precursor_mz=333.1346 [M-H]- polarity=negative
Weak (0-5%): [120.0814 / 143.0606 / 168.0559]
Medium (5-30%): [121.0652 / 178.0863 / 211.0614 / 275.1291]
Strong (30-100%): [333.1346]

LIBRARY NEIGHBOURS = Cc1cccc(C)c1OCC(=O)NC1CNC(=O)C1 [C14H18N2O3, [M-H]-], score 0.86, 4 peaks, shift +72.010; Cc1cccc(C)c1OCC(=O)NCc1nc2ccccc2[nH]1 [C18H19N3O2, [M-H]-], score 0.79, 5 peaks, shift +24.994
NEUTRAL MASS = 334.1430
CANDIDATE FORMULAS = C16H22ClF3N2 (-1.5 ppm), C14H26F4S2 (+2.0 ppm), C9H16F2N10O2 (-2.1 ppm), C19H18N4O2 (-3.3 ppm), C11H25ClF2N4OS (+3.9 ppm); 30 CHNOPSFCl formulas within 5 ppm
FORMULA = C19H18N4O2
FRAGMENTS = 275.1291 C17H15N4-; 178.0863 C10H12NO2-; 121.0652 C8H9O-
RDBE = 13
SMILES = Cc1cc(C)cc(OCC(=O)NN=Cc2cnc3ccccc3n2)c1
INSTRUMENT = Orbitrap ID-X
COLLISION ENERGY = NCE 20
